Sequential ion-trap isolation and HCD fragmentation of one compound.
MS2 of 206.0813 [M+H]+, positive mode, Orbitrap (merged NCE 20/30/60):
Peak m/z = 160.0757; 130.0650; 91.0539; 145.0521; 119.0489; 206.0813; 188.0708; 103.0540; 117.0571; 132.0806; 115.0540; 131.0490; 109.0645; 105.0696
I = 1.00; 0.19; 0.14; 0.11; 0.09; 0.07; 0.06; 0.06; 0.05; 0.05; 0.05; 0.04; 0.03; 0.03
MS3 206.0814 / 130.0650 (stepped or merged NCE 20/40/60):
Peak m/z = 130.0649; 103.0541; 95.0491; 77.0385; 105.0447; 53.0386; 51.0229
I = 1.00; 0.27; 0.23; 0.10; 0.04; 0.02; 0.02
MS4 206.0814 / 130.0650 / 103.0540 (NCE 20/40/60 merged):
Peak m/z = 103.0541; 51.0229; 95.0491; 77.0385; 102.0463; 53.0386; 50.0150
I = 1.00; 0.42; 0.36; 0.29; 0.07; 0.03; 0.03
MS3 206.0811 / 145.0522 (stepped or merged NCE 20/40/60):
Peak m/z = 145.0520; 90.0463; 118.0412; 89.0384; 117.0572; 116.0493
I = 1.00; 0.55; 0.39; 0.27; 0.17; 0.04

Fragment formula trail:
C11H12NO3+, minus C2H4O3 gives C9H8N+, minus CHN gives C8H7+
C11H12NO3+, minus C2H5O2 gives C9H7NO+
{"formula": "C11H11NO3", "smiles": "O=C(O)CN1CCc2ccccc2C1=O"}
